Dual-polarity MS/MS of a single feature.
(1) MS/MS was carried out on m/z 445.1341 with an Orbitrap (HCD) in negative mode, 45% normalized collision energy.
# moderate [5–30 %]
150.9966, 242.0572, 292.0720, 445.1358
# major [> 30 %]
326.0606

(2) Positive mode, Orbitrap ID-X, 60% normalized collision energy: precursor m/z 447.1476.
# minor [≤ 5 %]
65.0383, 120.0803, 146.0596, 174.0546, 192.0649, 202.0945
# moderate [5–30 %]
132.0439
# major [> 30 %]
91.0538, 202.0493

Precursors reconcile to 446.1414 from 445.1341 as [M-H]-; 446.1403 from 447.1476 as [M+H]+.
formula	C24H22N4O3S
fragments	from the [M+H]+ precursor, 202.0493 C11H8NO3+, 132.0439 C8H6NO+, 120.0803 C8H10N+, 91.0538 C7H7+
smiles	O=C(Nc1nc2c(s1)CN(Cc1ccccc1)CC2)c1cccc(N2C(=O)CCC2=O)c1
